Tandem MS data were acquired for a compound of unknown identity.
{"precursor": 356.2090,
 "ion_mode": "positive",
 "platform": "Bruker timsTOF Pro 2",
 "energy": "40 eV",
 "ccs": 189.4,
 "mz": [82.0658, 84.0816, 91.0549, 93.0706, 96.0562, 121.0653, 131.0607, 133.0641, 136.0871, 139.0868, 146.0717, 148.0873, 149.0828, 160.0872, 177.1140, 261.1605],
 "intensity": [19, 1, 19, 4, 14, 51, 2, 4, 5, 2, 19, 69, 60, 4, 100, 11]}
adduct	[M+H]+
formula	C19H25N5O2
smiles	COc1ccccc1CN(C)C(=O)CN1CCCC1c1ccc(N)nn1
name	2-[2-(6-aminopyridazin-3-yl)pyrrolidin-1-yl]-N-[(2-methoxyphenyl)methyl]-N-methylacetamide
